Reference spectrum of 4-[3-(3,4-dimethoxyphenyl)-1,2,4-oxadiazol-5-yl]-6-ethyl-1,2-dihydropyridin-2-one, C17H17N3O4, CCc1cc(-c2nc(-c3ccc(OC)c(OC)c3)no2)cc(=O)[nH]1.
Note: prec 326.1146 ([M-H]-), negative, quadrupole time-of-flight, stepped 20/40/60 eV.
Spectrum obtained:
147.0198 11 C7H3N2O2-
253.0574 14
267.0291 10
268.0763 24
296.0681 22 C15H10N3O4-
297.0753 21 C15H11N3O4-
311.0908 11 C16H13N3O4-
326.1147 100 C17H16N3O4-
CCS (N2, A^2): 189.6
